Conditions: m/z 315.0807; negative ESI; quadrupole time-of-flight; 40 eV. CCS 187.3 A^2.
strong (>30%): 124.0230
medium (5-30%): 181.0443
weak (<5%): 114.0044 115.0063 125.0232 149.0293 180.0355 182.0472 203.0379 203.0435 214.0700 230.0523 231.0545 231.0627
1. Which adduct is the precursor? [M-H]-
2. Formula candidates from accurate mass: C16H16N2O3S (-0.6 ppm), C15H18ClFO4 (+0.7 ppm), C14H10F2N6O (-1.4 ppm), C11H19F2O6P (-2.4 ppm), C10H17N6O2PS (+2.7 ppm); 66 CHNOPSFCl formulas within 10 ppm
3. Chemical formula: C16H16N2O3S
4. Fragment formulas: 181.0443 C8H9N2OS-; 124.0230 C6H6NS-
5. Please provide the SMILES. CN(Cc1ccc(C(=O)O)cc1)C(=O)c1csc(C2CC2)n1
